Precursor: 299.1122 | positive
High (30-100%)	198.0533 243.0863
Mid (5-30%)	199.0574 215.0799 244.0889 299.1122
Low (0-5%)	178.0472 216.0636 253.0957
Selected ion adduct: [M+H]+. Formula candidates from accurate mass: C10H23ClN4S2 (-1.2 ppm), C13H13F3N4O (+2.6 ppm), C12H18ClF3N2O (-3.5 ppm), C7H15F5N4O3 (-5.1 ppm), C8H20ClN6O2P (-8.3 ppm); 38 CHNOPSFCl formulas within 10 ppm. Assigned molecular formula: C13H13F3N4O. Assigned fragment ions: 243.0863 C10H10F3N4+. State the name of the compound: N-({1-[3-(trifluoromethyl)phenyl]-1H-1,2,3-triazol-4-yl}methyl)propanamide. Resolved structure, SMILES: CCC(=O)NCc1cn(-c2cccc(C(F)(F)F)c2)nn1. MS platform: Bruker timsTOF Pro 2. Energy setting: 20 eV. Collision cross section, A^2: 167.0.
